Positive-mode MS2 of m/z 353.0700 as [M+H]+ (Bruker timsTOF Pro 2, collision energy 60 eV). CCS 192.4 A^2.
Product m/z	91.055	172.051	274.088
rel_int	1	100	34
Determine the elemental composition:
C17H12N4O3S
Compound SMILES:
c12cc(-c3noc(-c4ccc(S(C)(=O)=O)cc4)n3)ccc1nccn2
